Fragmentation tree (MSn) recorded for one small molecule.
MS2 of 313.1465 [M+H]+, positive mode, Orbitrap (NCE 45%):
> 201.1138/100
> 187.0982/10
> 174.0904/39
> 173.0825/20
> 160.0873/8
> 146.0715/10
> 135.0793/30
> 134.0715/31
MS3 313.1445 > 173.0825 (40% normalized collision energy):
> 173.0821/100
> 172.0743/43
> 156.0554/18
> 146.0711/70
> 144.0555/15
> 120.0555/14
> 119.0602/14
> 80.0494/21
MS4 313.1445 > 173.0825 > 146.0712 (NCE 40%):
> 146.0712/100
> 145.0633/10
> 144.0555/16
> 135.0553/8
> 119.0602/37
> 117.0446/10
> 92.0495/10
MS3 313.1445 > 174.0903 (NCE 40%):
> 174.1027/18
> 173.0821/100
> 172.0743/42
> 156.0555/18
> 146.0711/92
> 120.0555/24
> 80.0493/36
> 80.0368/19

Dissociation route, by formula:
C17H18FN4O+ -(C8H9FO)-> C9H9N4+ -(CHN)-> C8H8N3+
Neutral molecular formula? C17H17FN4O. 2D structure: c1cc(F)ccc1OCCNc1nccn2nc(C3CC3)cc12. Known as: 2-cyclopropyl-N-[2-(4-fluorophenoxy)ethyl]pyrazolo[1,5-a]pyrazin-4-amine.
